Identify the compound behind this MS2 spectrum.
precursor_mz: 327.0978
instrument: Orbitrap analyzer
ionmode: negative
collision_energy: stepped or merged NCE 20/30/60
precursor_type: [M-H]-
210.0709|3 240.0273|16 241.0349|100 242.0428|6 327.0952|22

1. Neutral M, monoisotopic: 328.1046
2. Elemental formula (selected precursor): C18H16FN2OS-
3. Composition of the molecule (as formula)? C18H17FN2OS
4. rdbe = 11
5. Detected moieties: amide; thioether; benzene ring; indole; aryl fluoride
6. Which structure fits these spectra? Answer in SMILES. CC(=O)NCCSc1c(-c2ccc(F)cc2)[nH]c2ccccc12
